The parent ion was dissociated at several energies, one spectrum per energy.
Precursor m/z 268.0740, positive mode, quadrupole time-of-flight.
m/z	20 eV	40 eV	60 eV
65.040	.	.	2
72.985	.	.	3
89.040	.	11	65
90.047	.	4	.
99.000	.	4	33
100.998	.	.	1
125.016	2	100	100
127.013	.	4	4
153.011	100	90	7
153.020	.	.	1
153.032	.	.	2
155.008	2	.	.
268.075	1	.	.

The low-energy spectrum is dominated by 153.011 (C8H6ClO+), the high-energy spectrum by 125.016 (C7H6Cl+).
Adduct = [M+H]+
Fragments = 153.011 C8H6ClO+, 125.016 C7H6Cl+, 89.040 C7H5+
Formula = C13H14ClNO3
Smiles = C=CCN(CC(=O)O)C(=O)c1ccc(Cl)c(C)c1
Name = 2-[1-(4-chloro-3-methylphenyl)-N-(prop-2-en-1-yl)formamido]acetic acid
